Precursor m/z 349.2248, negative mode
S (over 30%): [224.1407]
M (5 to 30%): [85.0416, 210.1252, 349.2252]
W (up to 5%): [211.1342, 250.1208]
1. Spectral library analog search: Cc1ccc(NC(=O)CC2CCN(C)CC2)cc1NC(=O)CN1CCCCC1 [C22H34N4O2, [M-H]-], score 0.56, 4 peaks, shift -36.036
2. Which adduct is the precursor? [M-H]-
3. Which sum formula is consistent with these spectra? C18H30N4O3
4. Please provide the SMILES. CCC(CC)c1cc(C(=O)NCCNC(=O)NC2CCCCC2)on1
5. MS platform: Bruker timsTOF Pro 2
6. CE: 20/40/60 eV combined
7. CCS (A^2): 194.1
